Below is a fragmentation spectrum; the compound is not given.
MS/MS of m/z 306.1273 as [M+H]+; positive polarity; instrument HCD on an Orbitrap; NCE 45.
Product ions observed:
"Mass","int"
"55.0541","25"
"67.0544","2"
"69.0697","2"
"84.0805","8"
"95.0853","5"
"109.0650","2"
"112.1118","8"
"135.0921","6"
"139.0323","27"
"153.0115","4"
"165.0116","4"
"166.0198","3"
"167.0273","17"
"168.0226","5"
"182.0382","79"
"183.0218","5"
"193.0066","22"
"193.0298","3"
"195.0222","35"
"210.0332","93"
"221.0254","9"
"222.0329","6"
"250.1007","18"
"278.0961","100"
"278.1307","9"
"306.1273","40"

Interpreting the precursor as [M+H]+ gives M = 306.1273 - 1.0073, i.e. 305.1200 Da.
Accurate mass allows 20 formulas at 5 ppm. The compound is C15H19N3O2S (+0.7 ppm, 8 rings plus double bonds).
Proposed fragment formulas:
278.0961 C13H16N3O2S+, loss of ethylene (C2H4)
210.0332 C8H8N3O2S+, loss of C7H12
195.0222 C8H7N2O2S+, loss of C7H13N
182.0382 C7H8N3OS+, loss of C8H12O
139.0323 C6H7N2S+, loss of C9H13NO2
These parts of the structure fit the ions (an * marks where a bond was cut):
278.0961 *C1(CNC(=O)c2cnc3c(c2)NC(=O)CS3)CCC1
210.0332 *NC(=O)c1cnc2c(c1)NC(=O)CS2
195.0222 *C(=O)c1cnc2c(c1)NC(=O)CS2
Assigned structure C(C)C1(CNC(=O)c2cnc3c(c2)NC(=O)CS3)CCC1; molecular formula C15H19N3O2S.
Heads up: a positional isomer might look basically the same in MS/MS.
